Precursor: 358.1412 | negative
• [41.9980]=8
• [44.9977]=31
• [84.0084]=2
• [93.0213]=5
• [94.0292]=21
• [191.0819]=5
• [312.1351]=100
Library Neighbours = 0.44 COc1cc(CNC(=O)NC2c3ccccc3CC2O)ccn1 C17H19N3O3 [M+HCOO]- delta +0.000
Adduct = [M+HCOO]-
Formula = C17H19N3O3
Neutral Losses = CH2O2 (formic acid from the adduct) to 312.1351
Smiles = O=C(NCC(O)c1ccccn1)c1ccnc(OCC2CC2)c1
Instrument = Orbitrap ID-X
Collision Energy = merged NCE 15/20/60
